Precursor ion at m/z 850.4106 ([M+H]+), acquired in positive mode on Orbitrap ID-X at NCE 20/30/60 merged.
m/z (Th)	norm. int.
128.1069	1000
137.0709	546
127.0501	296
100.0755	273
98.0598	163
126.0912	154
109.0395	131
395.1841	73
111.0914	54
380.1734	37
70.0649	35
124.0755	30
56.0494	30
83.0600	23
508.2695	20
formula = C42H51N13O7
smiles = CCn1nc(C)cc1C(=O)Nc1nc2cc(C(N)=O)cc(OC)c2n1CC=CCn1c(NC(=O)c2cc(C)nn2CC)nc2cc(C(N)=O)cc(OCCCN3CCOCC3)c21
name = diABZI STING agonist-1
